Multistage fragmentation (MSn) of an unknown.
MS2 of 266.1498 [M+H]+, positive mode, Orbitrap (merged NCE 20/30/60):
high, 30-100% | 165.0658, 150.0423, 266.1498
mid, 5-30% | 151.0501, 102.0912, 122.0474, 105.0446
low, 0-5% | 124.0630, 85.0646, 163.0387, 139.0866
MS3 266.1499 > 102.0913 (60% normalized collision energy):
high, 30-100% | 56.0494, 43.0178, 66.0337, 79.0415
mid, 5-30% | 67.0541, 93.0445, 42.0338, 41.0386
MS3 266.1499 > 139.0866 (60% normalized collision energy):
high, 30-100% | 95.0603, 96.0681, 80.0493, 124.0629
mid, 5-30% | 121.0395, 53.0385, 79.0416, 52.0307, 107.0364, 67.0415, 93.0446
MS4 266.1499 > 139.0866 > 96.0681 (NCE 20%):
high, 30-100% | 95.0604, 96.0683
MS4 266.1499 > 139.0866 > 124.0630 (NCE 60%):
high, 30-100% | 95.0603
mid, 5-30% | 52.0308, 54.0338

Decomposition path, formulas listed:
C13H20N3O3+ -(C8H8N2O2)-> C5H12NO+
C13H20N3O3+ -(C6H9NO2)-> C7H11N2O+ -(C2H3O)-> C5H8N2+
C13H20N3O3+ -(C6H9NO2)-> C7H11N2O+ -(CH3)-> C6H8N2O+
FORMULA	C13H19N3O3
SMILES	COc1ccc(NC(=O)NCC2CCCO2)c(C)n1
